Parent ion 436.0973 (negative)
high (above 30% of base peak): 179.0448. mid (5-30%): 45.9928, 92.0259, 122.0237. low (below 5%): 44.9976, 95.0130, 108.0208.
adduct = [M+HCOO]-
formula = C21H17N3O3S
groups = amide; nitro; benzene ring; indole; thiophene
smiles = CN(C(=O)c1ccccc1[N+](=O)[O-])C(c1cccs1)c1c[nH]c2ccccc12
instrument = Orbitrap ID-X
collision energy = stepped or merged NCE 15/20/60
